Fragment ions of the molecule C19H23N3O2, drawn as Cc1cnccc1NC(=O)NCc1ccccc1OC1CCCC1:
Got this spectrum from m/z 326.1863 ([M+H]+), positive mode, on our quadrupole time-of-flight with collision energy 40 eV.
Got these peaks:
strong (>30%): 109.077
medium (5-30%): 107.050 135.056
CCS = 184.4
